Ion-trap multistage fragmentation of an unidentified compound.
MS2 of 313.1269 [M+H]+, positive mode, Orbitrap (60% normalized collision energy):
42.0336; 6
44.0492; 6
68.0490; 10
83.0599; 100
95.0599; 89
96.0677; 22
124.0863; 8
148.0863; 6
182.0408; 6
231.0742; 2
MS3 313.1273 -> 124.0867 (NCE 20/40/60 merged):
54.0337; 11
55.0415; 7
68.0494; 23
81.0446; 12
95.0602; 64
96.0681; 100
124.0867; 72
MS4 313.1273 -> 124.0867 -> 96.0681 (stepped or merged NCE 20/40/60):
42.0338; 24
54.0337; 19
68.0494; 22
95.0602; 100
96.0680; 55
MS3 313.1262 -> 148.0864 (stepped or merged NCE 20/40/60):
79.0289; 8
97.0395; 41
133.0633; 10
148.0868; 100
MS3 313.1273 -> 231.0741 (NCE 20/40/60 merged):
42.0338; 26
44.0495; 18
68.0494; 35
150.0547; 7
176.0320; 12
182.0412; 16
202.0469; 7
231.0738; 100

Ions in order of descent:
C14H16F3N4O+ -(C8H6F3NO)-> C6H10N3+ -(CH2N)-> C5H8N2+
C14H16F3N4O+ -(C6H6F3NO)-> C8H10N3+
C14H16F3N4O+ -(C4H6N2)-> C10H10F3N2O+
Molecular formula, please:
C14H15F3N4O
SMILES:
Cn1cncc1CN1CC(Oc2ccnc(C(F)(F)F)c2)C1
